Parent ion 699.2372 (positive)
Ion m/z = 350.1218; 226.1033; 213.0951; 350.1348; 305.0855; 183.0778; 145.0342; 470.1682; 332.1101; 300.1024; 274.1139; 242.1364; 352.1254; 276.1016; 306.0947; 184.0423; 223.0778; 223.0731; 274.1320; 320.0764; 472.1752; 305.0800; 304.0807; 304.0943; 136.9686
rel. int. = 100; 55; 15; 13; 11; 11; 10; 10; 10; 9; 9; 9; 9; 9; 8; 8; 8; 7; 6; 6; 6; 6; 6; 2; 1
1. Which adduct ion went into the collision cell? [2M+H]+
2. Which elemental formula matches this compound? C18H20FNO3S
3. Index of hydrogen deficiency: 9
4. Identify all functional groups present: sulfone, aniline nitrogen, benzene ring, morpholine, aryl fluoride
5. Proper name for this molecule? 4-[4-(ethanesulfonyl)phenyl]-2-(3-fluorophenyl)morpholine
6. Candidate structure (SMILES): CCS(=O)(=O)c1ccc(N2CCOC(c3cccc(F)c3)C2)cc1
7. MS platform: Bruker timsTOF Pro 2
8. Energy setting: 60 eV
9. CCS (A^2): 252.0
